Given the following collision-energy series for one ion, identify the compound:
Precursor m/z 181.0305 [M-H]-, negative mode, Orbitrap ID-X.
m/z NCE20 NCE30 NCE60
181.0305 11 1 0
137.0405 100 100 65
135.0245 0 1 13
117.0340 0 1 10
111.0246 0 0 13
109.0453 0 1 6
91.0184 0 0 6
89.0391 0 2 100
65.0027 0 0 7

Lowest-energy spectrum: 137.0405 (C8H6FO-) on top. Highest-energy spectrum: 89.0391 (C7H5-) on top.
Which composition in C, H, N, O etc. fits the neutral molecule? C9H7FO3
Output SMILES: O=C(O)C1Cc2cccc(F)c2O1
